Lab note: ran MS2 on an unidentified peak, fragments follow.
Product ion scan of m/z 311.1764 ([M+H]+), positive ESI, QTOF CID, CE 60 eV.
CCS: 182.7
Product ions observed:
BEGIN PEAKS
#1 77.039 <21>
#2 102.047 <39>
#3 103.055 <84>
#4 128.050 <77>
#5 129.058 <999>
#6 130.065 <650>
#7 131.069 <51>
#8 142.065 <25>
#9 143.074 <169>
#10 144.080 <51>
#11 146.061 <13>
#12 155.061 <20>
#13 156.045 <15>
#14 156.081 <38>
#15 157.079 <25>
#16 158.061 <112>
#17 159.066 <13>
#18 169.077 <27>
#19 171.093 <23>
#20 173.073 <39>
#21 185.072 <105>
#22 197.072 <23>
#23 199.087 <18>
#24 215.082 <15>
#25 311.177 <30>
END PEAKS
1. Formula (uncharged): C19H22N2O2
2. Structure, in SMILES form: O=C(c1ccc2cnccc2c1)N1CCOC2(CCCCC2)C1
